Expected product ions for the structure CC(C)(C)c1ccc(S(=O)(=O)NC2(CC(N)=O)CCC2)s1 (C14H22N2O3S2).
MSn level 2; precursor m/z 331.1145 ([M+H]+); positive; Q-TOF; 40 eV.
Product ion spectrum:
HIGH, over 30% | 112.0761, 127.0581, 203.0202
MID, 5 to 30% | 69.0698, 70.0650, 95.0491, 105.0703, 139.0582, 205.0166
LOW, up to 5% | 67.0544, 93.0696, 106.0773, 111.0270, 149.0395, 155.0532, 272.0784
Ion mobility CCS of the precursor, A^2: 177.5
